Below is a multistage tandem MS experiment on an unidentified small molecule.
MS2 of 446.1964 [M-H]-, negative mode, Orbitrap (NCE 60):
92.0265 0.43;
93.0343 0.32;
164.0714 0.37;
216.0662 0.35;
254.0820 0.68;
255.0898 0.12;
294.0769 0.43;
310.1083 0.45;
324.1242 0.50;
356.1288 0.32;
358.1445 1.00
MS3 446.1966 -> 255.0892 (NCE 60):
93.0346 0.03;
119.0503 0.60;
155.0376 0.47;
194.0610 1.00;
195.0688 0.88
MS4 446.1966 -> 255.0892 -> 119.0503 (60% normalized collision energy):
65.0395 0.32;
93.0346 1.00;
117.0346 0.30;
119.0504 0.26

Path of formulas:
C27H28NO5- -(C12H15O2)-> C15H13NO3- -(C7H6NO2)-> C8H7O-
1. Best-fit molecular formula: C27H29NO5
2. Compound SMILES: c1cc(OC)ccc1C1CC(=O)C2=C(C1)NC(C)=C(C(=O)OC)C2c1ccc(OCC)cc1
